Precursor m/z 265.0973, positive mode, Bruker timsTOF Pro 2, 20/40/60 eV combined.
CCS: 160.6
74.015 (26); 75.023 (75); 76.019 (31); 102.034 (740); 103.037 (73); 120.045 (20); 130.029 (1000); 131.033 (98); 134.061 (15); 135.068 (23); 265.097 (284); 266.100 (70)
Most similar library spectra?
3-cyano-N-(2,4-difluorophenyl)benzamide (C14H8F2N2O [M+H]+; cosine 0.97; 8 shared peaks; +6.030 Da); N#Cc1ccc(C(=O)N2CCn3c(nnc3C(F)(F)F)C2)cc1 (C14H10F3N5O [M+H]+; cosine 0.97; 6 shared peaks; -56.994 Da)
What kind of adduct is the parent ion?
[M+H]+
Formula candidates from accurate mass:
C8H14ClFN6O (-0.5 ppm), C16H12N2O2 (+0.6 ppm), C5H15ClF2N6O2 (-4.9 ppm); 25 CHNOPSFCl formulas within 10 ppm
Write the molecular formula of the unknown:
C16H12N2O2
Major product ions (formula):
130.029 C8H4NO+; 102.034 C7H4N+; 75.023 C6H3+
Which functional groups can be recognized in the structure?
amide, nitrile, benzene ring
So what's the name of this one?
3-(3,4-dihydro-2H-1,4-benzoxazine-4-carbonyl)benzonitrile
Annotation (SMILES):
N#Cc1cccc(C(=O)N2CCOc3ccccc32)c1
